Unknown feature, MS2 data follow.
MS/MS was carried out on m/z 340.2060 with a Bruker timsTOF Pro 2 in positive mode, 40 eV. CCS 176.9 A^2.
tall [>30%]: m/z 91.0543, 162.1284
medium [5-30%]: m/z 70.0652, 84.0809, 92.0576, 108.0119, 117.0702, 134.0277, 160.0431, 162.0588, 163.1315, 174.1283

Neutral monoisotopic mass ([M+H]+): 340.2060 - 1.0073 = 339.1987 Da
Accurate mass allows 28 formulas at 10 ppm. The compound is C17H29N3O2S (+2.0 ppm, 5 rings plus double bonds).
Diagnostic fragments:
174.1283 C12H16N+, loss of C5H14N2O2S
162.1284 C11H16N+, loss of C6H14N2O2S
162.0588 C6H12NO2S+, loss of C11H18N2
91.0543 C7H7+, loss of C10H23N3O2S; benzyl/tropylium
84.0809 C5H10N+, loss of C12H20N2O2S; tetrahydropyridinium (piperidine type)
Answer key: N-[2-(dimethylamino)-3-phenylpropyl]-1-methanesulfonylpiperidin-4-amine (C17H29N3O2S); SMILES c1cccc(CC(CNC2CCN(S(C)(=O)=O)CC2)N(C)C)c1
